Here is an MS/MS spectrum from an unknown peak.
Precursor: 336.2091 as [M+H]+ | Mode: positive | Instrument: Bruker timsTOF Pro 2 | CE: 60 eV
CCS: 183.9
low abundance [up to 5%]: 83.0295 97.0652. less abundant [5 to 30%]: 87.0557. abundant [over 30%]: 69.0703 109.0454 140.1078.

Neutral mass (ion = [M+H]+): 336.2091 - 1.0073 = 335.2018 Da.
formula_candidates=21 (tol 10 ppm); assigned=C18H26FN3O2; error=+2.7 ppm; rdbe=7
Going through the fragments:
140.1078 C8H14NO+, loss of C10H13FN2O
109.0454 C7H6F+, loss of C11H21N3O2; fluorobenzyl
87.0557 C3H7N2O+, loss of C15H20FNO
69.0703 C5H9+, loss of C13H18FN3O2
Observed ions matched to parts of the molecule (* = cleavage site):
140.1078 *CCNC(=O)C1CCCC1
109.0454 *Cc1ccccc1F
69.0703 *C1CCCC1
Candidate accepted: CC(Cc1ccccc1F)NC(=O)NCCNC(=O)C1CCCC1, C18H26FN3O2.
Note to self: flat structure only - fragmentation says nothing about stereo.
